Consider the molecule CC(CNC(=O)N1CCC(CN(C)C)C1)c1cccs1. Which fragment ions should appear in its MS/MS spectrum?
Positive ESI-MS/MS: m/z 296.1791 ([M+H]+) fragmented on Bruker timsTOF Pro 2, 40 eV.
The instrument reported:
strong (>30%): 84.081 155.119
medium (5-30%): 97.011 112.076 125.043 129.139
weak (<5%): 69.070 82.066 83.050 98.097
Ion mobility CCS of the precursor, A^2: 164.7
